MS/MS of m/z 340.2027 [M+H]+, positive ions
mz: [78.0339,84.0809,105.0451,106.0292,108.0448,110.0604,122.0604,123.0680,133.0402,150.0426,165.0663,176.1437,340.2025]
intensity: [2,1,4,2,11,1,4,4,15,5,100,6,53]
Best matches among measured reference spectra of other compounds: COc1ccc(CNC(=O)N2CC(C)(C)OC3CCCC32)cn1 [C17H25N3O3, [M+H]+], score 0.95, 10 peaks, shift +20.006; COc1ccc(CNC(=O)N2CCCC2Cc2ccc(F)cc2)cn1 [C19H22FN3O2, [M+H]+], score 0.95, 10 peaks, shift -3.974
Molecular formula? C20H25N3O2
Precursor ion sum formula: C20H26N3O2+
Present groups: methoxy; urea; benzene ring; pyridine; piperidine
Write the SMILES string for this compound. c1(CNC(=O)N2CCC(c3ccccc3C)CC2)ccc(OC)nc1
Instrument: Bruker timsTOF Pro 2
Energy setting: 20/40/60 eV combined
Collision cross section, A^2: 193.6
